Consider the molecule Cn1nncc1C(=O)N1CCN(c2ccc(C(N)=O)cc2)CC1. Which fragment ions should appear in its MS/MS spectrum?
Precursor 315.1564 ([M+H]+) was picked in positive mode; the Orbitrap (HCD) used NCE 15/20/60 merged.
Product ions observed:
s (over 30%): [298.1298 [C15H16N5O2+]]
m (5 to 30%): [82.0284 [C4H4NO+] 91.0539 118.0410 132.0440 [C8H6NO+] 146.0597 [C9H8NO+]]
w (up to 5%): [105.0331 [C7H5O+] 117.0569 [C8H7N+] 118.0647 [C8H8N+] 120.0804 [C8H10N+] 122.0597 [C7H8NO+]]
